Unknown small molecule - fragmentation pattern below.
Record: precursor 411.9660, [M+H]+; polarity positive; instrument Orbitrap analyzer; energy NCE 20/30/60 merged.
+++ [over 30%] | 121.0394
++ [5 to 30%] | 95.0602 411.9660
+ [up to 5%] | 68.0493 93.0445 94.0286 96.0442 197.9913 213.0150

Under [M+H]+, neutral M equals 411.9660 - 1.0073 = 410.9587 Da.
Allowing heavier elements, C15H15Br2N3O fits at +1.3 ppm (RDBE 9).
The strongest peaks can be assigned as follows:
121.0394 C6H5N2O+, loss of C9H11Br2N
95.0602 C5H7N2+, loss of C10H9Br2NO
The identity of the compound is CC(C)c1cc(Br)c(NC(=O)Nc2cccnc2)c(Br)c1, formula C15H15Br2N3O.
To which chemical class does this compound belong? Benzene and substituted derivatives
